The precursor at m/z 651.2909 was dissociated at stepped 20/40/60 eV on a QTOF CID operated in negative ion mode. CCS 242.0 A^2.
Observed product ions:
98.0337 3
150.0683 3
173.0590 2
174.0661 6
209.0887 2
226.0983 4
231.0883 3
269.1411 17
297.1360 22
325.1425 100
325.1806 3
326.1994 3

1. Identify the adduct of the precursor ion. [2M-H]-
2. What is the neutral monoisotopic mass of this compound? 326.1491
3. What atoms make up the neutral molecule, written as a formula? C16H18N6O2
4. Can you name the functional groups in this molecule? tertiary amine; pyridine; piperidine; pyrimidine
5. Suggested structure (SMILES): O=c1nc(C2CCCCN2Cc2cc(=O)n3ccccc3n2)[nH][nH]1
